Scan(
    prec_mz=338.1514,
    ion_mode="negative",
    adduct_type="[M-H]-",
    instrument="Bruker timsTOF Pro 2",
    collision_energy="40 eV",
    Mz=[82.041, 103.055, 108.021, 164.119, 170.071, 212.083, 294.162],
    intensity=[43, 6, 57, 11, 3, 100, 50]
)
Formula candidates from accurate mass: C19H21N3O3 (+1.1 ppm), C17H26NO4P (-3.7 ppm), C9H22ClF4N7 (+7.5 ppm), C15H27ClFNO4 (-7.6 ppm), C12H26N3O6P (+8.1 ppm); 45 CHNOPSFCl formulas within 10 ppm. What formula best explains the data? C19H21N3O3. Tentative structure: O=C1OC(C(=O)Nc2ccnn2C2CCCCC2)Cc2ccccc21.
